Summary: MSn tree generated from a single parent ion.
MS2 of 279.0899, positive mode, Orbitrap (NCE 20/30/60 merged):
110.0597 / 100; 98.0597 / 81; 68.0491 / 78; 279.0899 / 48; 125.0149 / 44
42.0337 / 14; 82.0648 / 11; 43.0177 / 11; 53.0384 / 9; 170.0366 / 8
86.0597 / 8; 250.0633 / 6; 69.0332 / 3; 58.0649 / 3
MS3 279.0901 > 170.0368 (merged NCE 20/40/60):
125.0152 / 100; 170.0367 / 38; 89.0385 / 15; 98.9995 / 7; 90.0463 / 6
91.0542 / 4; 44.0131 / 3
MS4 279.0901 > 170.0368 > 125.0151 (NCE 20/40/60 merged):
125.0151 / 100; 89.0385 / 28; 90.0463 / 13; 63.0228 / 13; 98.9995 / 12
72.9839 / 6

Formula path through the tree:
C14H16ClN2O2+ -(C6H7NO)-> C8H9ClNO+ -(CH3NO)-> C7H6Cl+
{"adduct": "[M+H]+", "formula": "C14H15ClN2O2", "smiles": "Cc1noc(C)c1CNC(=O)Cc1cccc(Cl)c1"}
